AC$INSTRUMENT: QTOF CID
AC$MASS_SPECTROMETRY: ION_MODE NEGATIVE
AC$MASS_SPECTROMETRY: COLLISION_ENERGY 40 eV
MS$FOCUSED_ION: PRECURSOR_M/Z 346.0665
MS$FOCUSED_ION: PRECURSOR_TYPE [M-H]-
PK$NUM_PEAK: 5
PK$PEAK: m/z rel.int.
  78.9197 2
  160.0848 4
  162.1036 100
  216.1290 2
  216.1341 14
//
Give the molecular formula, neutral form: C15H18BrN5. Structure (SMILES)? Cc1nc2c(c(NCc3cc(Br)cnc3N)n1)CCCC2.
